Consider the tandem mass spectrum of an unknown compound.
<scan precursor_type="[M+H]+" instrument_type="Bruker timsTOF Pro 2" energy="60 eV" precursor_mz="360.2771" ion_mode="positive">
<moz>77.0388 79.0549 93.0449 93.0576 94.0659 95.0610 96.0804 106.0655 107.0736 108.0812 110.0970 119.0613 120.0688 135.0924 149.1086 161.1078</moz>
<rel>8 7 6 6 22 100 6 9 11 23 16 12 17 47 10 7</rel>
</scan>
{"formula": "C20H33N5O", "smiles": "CN(CC1CCCN(C)C1c1cnn(C)c1)C(=O)NCCC1=CCCC1"}
